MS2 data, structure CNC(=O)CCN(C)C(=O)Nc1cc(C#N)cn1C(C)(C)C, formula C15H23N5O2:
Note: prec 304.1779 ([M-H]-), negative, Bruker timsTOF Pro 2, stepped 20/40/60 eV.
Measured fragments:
strong (>30%): 106.0419 [C5H4N3-] 162.1039 [C9H12N3-] 219.1252 [C11H15N4O-] 304.1782 [C15H22N5O2-]
medium (5-30%): 72.0463 [C3H6NO-] 115.0883 [C5H11N2O-] 132.0207 [C6H2N3O-] 163.0624 [C7H7N4O-]
Ion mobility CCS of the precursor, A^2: 178.3
